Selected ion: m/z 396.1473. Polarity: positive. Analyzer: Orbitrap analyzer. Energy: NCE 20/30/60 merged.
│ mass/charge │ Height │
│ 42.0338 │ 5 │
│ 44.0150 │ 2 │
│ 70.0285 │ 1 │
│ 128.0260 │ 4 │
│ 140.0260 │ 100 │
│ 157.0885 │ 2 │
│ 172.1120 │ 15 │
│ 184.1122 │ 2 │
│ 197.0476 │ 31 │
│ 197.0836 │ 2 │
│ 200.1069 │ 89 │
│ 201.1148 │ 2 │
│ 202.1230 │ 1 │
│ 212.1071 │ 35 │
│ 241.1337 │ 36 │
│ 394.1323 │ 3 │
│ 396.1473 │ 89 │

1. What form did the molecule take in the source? [M+H]+
2. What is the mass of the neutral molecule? 395.1401
3. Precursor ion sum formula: C22H23ClN3O2+
4. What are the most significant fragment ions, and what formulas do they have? 241.1337 C15H17N2O+; 212.1071 C14H14NO+; 200.1069 C13H14NO+; 197.0476 C9H10ClN2O+; 140.0260 C7H7ClN+
5. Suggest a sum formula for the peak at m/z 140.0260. C7H7ClN+
6. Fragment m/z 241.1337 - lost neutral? C7H6ClNO
7. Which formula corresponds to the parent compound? C22H22ClN3O2
8. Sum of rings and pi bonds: 13
9. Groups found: amide; tertiary amine; benzene ring; pyridine; aryl chloride
10. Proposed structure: Cc1ccc2c(c1)c(=O)c1c(n2C)CCN(CC(=O)Nc2ccccc2Cl)C1
11. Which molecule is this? N-(2-CHLOROPHENYL)-2-{5,8-DIMETHYL-10-OXO-1H,2H,3H,4H,5H,10H-BENZO[B]1,6-NAPHTHYRIDIN-2-YL}ACETAMIDE
